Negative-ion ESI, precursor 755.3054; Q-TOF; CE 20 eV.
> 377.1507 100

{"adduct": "[2M-H]-", "formula": "C22H22N2O4"}
